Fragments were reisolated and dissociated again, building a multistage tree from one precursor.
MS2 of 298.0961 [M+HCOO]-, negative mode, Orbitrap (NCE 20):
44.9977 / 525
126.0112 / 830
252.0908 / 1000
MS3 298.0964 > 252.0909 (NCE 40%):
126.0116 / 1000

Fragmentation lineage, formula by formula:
C13H17ClN3O3- -(CH2O2)-> C12H15ClN3O-
Formula	C12H16ClN3O
Smiles	C1CNCCC1NC(=O)Nc1cccc(Cl)c1
